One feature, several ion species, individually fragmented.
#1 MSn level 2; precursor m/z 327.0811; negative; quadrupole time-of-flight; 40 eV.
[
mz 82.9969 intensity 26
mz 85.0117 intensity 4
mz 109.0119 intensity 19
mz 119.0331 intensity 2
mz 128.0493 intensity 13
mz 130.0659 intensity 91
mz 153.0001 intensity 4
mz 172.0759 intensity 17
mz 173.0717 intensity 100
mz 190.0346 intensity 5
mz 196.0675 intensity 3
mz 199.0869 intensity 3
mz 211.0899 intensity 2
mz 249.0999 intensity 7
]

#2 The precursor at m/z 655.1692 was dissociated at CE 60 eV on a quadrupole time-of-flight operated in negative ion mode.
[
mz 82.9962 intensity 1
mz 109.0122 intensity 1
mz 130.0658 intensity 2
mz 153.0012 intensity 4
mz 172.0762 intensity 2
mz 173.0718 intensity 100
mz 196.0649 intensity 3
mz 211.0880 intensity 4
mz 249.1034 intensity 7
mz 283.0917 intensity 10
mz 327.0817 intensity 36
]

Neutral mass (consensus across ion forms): 328.0884 from 327.0811 as [M-H]-, 328.0882 from 655.1692 as [2M-H]-
{"formula": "C17H16N2O3S", "fragments": "from the [2M-H]- precursor, 283.0917 C16H15N2OS-; 211.0880 C13H11N2O-; 173.0718 C10H9N2O-; 153.0012 C7H5O2S-", "smiles": "Cn1cc(C(=O)NC(CC(=O)O)c2cccs2)c2ccccc21"}
